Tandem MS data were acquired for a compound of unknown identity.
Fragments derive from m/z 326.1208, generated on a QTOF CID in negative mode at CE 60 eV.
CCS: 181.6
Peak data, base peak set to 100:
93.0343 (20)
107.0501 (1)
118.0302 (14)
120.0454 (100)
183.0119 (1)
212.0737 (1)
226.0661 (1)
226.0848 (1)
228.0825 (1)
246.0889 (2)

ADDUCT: [M-H]-
NEUTRAL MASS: 327.1282
PRECURSOR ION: C16H18F2NO4-
FRAGMENTS: 120.0454 C7H6NO-; 118.0302 C7H4NO-; 93.0343 C6H5O-
FORMULA: C16H19F2NO4
RDBE: 7
GROUPS: carboxylic acid; amide; methoxy; benzene ring
SMILES: COc1ccc(C(NC(=O)C2CCC(F)(F)CC2)C(=O)O)cc1
